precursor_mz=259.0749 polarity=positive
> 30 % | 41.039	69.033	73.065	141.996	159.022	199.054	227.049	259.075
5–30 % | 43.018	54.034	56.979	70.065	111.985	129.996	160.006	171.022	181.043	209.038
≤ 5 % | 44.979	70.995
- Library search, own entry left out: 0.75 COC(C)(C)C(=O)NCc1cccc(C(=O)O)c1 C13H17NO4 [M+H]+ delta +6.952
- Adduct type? [M+H]+
- Which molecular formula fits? C10H14N2O4S
- Major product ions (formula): 227.049 C9H11N2O3S+; 73.065 C4H9O+; 69.033 C4H5O+
- Detected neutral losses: CH4O (methanol) to 227.049
- Molecular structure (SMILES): COC(C)(C)C(=O)NCc1nc(C(=O)O)cs1
- Which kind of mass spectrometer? Orbitrap ID-X, MSn scans merged into one pseudo-MS2
- Collision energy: merged NCE 15/20/40/60
